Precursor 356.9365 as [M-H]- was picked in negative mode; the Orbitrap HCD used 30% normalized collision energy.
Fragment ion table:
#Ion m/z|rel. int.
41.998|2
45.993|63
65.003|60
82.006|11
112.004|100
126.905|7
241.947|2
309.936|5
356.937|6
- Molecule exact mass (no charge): 357.9451
- Formula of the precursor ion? C11H6IN2O4-
- List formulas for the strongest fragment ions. 126.905 I-; 112.004 C4H2NO3-; 82.006 C4H2O2-; 65.003 C4HO-; 45.993 NO2-
- Mass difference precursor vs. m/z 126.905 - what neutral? C11H6N2O4
- Molecular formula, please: C11H7IN2O4
- Degrees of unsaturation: 9
- Does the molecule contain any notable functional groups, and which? amide, nitro, benzene ring, furan
- Inferred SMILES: O=C(Nc1ccc(I)cc1)c1ccc([N+](=O)[O-])o1
